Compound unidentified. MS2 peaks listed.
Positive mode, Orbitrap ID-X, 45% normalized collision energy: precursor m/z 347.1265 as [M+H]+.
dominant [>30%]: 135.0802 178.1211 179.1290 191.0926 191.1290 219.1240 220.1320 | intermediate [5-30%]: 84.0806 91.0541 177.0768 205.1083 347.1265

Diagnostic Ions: 84.0806 = tetrahydropyridinium (piperidine type)
Formula: C17H19ClN4O2
Rdbe: 10
Groups: amide; aniline nitrogen; benzene ring; piperidine; pyrimidine; aryl chloride
Smiles: O=C(COc1ccc(Cl)cc1)Nc1cc(N2CCCCC2)ncn1
